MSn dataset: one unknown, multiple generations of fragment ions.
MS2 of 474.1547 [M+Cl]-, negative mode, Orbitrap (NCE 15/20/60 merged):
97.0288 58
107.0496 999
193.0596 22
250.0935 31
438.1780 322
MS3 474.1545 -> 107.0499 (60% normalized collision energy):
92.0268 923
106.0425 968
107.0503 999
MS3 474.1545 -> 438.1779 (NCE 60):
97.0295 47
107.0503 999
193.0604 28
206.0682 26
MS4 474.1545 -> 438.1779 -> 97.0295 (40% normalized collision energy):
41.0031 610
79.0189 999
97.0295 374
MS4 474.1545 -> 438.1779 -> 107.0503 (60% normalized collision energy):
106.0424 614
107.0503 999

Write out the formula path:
C22H25ClN5O5- -(C15H18ClN5O4)-> C7H7O-
C22H25ClN5O5- -(ClH)-> C22H24N5O5- -(C15H17N5O4)-> C7H7O-
1. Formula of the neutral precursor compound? C22H25N5O5
2. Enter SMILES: Cc1ccccc1OCC(O)Cn1c(NCc2ccco2)nc2c1c(=O)n(C)c(=O)n2C
